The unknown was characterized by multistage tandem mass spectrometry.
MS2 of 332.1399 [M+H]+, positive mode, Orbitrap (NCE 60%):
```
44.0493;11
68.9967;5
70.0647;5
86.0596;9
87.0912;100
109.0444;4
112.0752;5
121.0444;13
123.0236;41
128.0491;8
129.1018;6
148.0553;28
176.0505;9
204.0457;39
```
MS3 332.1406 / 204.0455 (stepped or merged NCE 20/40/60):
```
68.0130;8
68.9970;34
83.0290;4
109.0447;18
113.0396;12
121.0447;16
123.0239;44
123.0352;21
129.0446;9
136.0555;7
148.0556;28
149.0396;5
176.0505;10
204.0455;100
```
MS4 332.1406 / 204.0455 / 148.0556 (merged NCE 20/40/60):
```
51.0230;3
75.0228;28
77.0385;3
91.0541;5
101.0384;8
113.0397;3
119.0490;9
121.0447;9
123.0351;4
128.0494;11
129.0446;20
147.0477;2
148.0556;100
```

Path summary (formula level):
C17H19FN3O3+, minus C6H12N2O gives C11H7FNO2+, minus C2O2 gives C9H7FN+
Formula: C17H18FN3O3
SMILES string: CC(=O)N1CCN(C(=O)Cc2cc(-c3ccc(F)cc3)on2)CC1
